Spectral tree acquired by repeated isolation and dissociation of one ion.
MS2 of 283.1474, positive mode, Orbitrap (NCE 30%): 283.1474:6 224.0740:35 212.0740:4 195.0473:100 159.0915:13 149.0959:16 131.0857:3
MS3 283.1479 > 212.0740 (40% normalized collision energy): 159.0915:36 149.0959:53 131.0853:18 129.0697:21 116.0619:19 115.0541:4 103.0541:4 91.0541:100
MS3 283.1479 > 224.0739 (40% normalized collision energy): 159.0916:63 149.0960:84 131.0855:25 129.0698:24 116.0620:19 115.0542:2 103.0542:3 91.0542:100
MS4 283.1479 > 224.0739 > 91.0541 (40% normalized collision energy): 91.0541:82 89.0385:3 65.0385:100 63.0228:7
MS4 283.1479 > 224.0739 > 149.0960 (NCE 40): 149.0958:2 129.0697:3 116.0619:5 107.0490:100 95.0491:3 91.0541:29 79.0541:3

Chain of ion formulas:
C14H23N2O2S+ -(C4H9N)-> C10H14NO2S+
C14H23N2O2S+ -(C3H9N)-> C11H14NO2S+ -(C4H7NO2S)-> C7H7+
Adduct	[M+H]+
Formula	C14H22N2O2S
Smiles	CC(N)CCNS(=O)(=O)c1ccc2c(c1)CCCC2
